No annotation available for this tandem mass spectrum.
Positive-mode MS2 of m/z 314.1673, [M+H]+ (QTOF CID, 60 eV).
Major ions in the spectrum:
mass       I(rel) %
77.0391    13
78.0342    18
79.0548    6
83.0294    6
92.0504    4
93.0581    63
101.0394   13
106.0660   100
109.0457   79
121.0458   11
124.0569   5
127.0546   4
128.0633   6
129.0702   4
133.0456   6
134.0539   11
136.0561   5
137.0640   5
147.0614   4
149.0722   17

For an [M+H]+ ion, the uncharged species has mass 314.1673 - 1.0073 = 313.1600 Da.
Mass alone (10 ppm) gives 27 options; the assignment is C18H20FN3O, error +3.1 ppm, RDBE 10.
Fragment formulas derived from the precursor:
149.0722 C8H9N2O+, loss of C10H12FN
137.0640 C8H8FN+, loss of C10H13N2O
136.0561 C8H7FN+, loss of C10H14N2O
134.0539 C9H7F+, loss of C9H14N3O
133.0456 C9H6F+, loss of C9H15N3O
121.0458 C8H6F+, loss of C10H15N3O
109.0457 C7H6F+, loss of C11H15N3O; fluorobenzyl
78.0342 C5H4N+, loss of C13H17FN2O
77.0391 C6H5+, loss of C12H16FN3O; phenyl
Bond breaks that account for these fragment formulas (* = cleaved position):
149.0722 *C(=O)NCCc1cccnc1
134.0539 *C1(c2cccc(F)c2)CC1
133.0456 *C1(c2cccc(F)c2)CC1
78.0342 *c1cccnc1
The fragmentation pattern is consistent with O=C(NCCc1cccnc1)NCC1(c2cccc(F)c2)CC1, formula C18H20FN3O.
